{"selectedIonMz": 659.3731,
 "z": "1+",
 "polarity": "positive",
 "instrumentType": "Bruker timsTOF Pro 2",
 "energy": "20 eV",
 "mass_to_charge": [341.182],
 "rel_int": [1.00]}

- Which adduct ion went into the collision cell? [2M+Na]+
- What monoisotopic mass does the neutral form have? 318.1917
- Neutral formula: C14H22N8O
- Assign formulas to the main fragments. 341.182 C14H22N8NaO+
